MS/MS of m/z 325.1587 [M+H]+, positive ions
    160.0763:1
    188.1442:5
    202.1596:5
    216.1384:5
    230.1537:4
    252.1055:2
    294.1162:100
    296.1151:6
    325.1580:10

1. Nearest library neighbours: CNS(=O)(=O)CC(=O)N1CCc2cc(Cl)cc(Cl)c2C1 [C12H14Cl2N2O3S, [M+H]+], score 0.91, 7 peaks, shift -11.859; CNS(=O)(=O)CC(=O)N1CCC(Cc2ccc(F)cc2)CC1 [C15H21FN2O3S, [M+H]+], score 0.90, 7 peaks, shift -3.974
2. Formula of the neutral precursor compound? C16H24N2O3S
3. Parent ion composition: C16H25N2O3S+
4. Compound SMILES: CNS(=O)(=O)CC(=O)N1CCc2ccc(C(C)(C)C)cc2C1
5. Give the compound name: 2-(7-tert-butyl-1,2,3,4-tetrahydroisoquinolin-2-yl)-N-methyl-2-oxoethane-1-sulfonamide
6. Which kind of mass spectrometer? Bruker timsTOF Pro 2
7. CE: 20 eV
8. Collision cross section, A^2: 183.0
